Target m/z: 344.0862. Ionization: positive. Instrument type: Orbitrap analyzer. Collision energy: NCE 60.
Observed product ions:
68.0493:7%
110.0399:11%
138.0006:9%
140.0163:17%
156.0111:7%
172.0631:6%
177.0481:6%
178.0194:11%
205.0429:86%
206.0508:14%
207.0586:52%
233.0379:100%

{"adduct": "[M+H]+", "formula": "C17H14FN3O2S", "groups": "amide, benzene ring, thiophene, pyrimidine, aryl fluoride", "smiles": "Cc1c(C(=O)Nc2ccc(F)cc2)sc2nc3n(c(=O)c12)CCC3"}
